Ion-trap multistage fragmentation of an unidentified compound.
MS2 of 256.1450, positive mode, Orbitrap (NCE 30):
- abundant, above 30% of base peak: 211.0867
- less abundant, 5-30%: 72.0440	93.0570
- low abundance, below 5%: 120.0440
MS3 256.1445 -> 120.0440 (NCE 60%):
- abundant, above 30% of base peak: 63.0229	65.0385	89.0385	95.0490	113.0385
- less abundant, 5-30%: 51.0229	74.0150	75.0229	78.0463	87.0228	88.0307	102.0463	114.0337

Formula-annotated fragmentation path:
C15H18N3O+ -(C8H12N2)-> C7H6NO+
Ion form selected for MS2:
[M+H]+
Which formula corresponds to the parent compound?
C15H17N3O
Q: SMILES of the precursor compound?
CN(C)C(=O)c1ccc(NCc2ccncc2)cc1
